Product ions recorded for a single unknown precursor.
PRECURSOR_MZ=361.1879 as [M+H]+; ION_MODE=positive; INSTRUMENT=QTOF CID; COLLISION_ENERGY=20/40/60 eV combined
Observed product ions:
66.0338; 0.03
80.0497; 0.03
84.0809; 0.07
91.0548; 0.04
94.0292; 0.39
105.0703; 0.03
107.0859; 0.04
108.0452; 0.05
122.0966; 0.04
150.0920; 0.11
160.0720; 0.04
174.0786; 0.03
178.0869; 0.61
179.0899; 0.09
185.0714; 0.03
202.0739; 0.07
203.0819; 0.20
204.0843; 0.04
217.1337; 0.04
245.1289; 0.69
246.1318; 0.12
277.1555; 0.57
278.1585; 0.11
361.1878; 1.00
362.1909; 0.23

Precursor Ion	C18H25N4O4+
Formula	C18H24N4O4
Rdbe	9
Smiles	COC1CC(c2nnc(C)o2)N(C(=O)c2cc(O)nc(CC(C)C)c2)C1
